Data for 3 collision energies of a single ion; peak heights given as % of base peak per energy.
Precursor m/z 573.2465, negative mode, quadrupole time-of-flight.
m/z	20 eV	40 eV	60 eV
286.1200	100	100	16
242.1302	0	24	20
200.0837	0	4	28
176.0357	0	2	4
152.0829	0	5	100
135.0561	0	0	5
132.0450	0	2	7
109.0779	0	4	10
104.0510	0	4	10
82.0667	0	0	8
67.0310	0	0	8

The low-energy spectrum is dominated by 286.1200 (C15H16N3O3-), the high-energy spectrum by 152.0829 (C7H10N3O-).
Question: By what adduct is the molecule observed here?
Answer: [2M-H]-
Question: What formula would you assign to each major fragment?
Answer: 286.1200 C15H16N3O3-, 242.1302 C14H16N3O-, 200.0837 C11H10N3O-, 152.0829 C7H10N3O-, 104.0510 C7H6N-
Question: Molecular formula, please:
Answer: C15H17N3O3
Question: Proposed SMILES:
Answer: CCCn1nccc1C(=O)NCc1cccc(C(=O)O)c1
